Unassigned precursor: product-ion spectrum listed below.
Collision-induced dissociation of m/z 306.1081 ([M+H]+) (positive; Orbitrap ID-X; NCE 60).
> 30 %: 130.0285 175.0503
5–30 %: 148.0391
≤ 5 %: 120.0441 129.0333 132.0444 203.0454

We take [M+H]+, so the intact neutral weighs 306.1081 - 1.0073 = 305.1008 Da.
Within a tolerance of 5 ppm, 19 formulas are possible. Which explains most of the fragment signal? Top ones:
C12H17F2N3O2S -0.4 ppm, 11%
C14H15N3O5 -1.1 ppm, 99%
C13H21FNO2PS -2.1 ppm, 12%
C7H18ClF2N7S +2.4 ppm, 67%
C15H16FN3OS +3.3 ppm, 69%
Flag: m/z 175.0503 has no C15H16FN3OS-derived formula; C14H15N3O5 gives C9H7N2O2+.
In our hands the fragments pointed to C14H15N3O5: -1.1 ppm, RDBE 9.
Fragment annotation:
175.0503 C9H7N2O2+, loss of C5H9NO3
130.0285 C8H4NO+, loss of C6H12N2O4
Substructures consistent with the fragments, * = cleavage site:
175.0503 *C(=O)c1nn(*)c(=O)c2ccccc12
Pretty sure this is COCCNC(=O)Cn1nc(C(=O)O)c2ccccc2c1=O - formula checks out as C14H15N3O5.
